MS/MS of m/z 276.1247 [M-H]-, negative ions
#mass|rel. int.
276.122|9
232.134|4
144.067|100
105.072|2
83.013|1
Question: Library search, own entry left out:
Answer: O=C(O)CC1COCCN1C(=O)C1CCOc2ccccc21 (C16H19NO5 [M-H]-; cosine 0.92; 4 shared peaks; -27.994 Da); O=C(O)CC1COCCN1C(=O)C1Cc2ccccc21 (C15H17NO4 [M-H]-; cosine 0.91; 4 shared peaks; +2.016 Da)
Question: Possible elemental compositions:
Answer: C15H19NO4 (+2.1 ppm), C8H16F5N5 (-2.2 ppm), C15H20ClN3 (-9.4 ppm); 15 CHNOPSFCl formulas within 10 ppm
Question: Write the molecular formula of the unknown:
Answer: C15H19NO4
Question: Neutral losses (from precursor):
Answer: CO2 (carbon dioxide) to 232.134
Question: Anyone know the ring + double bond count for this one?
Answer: 7
Question: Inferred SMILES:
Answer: CC(C(=O)N1CCOCC1CC(=O)O)c1ccccc1
Question: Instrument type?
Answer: Bruker timsTOF Pro 2
Question: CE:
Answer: 20 eV
